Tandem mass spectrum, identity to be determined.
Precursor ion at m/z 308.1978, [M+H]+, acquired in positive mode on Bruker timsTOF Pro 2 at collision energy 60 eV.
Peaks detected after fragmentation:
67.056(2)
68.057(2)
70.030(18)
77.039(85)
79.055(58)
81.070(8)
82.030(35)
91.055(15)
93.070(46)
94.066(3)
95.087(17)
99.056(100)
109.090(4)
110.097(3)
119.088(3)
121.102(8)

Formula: C16H25N3O3
Groups: urea
Smiles: CCOC1CC(NC(=O)NCc2ccon2)C12CCCCC2
Name: 3-{3-ethoxyspiro[3.5]nonan-1-yl}-1-[(1,2-oxazol-3-yl)methyl]urea
